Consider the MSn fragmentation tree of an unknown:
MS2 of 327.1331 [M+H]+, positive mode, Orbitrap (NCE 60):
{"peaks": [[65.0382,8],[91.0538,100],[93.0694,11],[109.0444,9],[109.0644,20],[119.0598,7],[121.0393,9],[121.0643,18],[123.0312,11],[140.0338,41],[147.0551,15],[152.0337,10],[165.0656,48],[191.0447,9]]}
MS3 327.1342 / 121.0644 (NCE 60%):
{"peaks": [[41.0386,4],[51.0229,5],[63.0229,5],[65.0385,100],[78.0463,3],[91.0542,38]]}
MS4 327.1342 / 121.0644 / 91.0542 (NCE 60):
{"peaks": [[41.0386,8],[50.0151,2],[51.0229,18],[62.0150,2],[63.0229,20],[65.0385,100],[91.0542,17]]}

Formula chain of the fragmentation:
C18H19N2O4+, minus C10H10N2O3 gives C8H9O+, minus CH2O gives C7H7+
Question: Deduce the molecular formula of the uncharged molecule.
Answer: C18H18N2O4
Question: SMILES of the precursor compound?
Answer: COc1ccccc1CN(C(=O)c1cncc(C(=O)O)c1)C1CC1
